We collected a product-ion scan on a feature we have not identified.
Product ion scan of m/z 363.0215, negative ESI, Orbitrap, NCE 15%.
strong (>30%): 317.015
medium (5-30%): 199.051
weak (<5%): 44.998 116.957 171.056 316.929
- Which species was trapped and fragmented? [M+HCOO]-
- Write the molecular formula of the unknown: C15H11ClN2O2S
- Write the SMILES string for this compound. O=C(NCc1cncc(-c2ccoc2)c1)c1ccc(Cl)s1
